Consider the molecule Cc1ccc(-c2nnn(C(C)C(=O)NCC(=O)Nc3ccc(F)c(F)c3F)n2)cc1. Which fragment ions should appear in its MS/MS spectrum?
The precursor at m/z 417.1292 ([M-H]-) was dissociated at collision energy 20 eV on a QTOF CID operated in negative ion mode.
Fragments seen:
#mz|Abund (%)
132.082|18
149.072|19
159.068|50
213.029|33
285.086|22
305.091|43
389.123|21
417.131|100
Ion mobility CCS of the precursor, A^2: 197.2
